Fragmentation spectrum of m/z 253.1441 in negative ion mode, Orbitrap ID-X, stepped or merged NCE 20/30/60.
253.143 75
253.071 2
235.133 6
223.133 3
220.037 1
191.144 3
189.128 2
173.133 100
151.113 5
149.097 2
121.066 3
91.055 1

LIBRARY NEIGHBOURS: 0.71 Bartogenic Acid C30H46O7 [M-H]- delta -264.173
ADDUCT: [M-H]-
CANDIDATE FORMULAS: C14H22O4 (-1.7 ppm), C8H23N4O3P (+2.4 ppm), C15H23FS (+3.6 ppm), C7H19FN6O3 (+4.4 ppm), C7H22N6O2S (-4.4 ppm); 7 CHNOPSFCl formulas within 5 ppm
FORMULA: C14H22O4
PRECURSOR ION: C14H21O4-
FRAGMENTS: 235.133 C14H19O3-; 173.133 C13H17-; 151.113 C10H15O-; 121.066 C8H9O-
CLASS: Monoterpenoids
NP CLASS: Terpenoids / Sesquiterpenoids / Cadinane sesquiterpenoids
NAME: Gliocladic acid
SMILES: CC(C)C1CCC(CO)=CC1C=C(CO)C(=O)O
MAIN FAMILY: Hypocreaceae
